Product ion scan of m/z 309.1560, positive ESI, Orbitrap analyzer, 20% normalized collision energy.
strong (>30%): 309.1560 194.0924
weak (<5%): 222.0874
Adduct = [M+H]+
Formula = C14H20N4O4
Fragments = 222.0874 C10H12N3O3+, 194.0924 C9H12N3O2+
Neutral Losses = C4H9NO (morpholine) to 222.0874
Smiles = COc1cnc(N2CCOC(C(=O)N3CCOCC3)C2)nc1
Name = 4-(5-methoxypyrimidin-2-yl)-2-(morpholine-4-carbonyl)morpholine
